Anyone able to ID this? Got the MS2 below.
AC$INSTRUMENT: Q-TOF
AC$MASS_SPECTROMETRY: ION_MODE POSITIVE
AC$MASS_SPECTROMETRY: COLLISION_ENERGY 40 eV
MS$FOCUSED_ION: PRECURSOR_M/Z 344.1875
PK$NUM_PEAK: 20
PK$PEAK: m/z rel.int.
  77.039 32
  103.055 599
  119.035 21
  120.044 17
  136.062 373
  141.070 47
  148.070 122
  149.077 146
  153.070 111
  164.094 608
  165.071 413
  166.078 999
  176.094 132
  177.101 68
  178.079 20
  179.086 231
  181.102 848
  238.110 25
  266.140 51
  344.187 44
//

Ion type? [M+H]+. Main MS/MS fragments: 181.102 C14H13+; 166.078 C13H10+; 165.071 C13H9+; 164.094 C7H10N5+; 103.055 C8H7+. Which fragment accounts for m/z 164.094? C7H10N5+. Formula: C21H21N5. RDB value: 14. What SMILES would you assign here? CCn1cnc2c(NCC(c3ccccc3)c3ccccc3)ncnc21.
